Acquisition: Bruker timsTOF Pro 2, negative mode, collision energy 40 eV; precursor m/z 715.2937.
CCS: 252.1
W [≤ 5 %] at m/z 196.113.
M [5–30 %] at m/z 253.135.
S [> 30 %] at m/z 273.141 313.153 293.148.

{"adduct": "[2M-H]-", "neutral_mass": "358.1504", "formula": "C17H21F3N2O3", "precursor_ion": "C34H41F6N4O6-", "fragments": "313.153 C16H20F3N2O-, 273.141 C16H18FN2O-", "groups": "carboxylic acid, amide, tertiary amine, benzene ring, piperidine, trifluoromethyl", "smiles": "CNC(=O)CC1CCN(C(C(=O)O)c2ccccc2C(F)(F)F)CC1"}
